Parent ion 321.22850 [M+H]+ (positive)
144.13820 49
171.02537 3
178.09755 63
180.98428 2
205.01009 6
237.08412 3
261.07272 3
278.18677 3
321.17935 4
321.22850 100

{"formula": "C17H28N4O2", "fragments": "178.09755 C9H12N3O+; 144.13820 C8H18NO+", "smiles": "CCOCC1CCCN(C(=O)Nc2cnc(C(C)(C)C)nc2)C1", "instrument": "Orbitrap ID-X", "collision_energy": "20% (normalized)"}
